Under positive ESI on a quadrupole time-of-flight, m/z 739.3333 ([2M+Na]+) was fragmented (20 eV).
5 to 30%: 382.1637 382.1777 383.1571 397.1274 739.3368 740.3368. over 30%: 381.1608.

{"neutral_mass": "358.1715", "formula": "C20H26N2O2S", "fragments": "381.1608 C20H26N2NaO2S+", "rdbe": "9"}
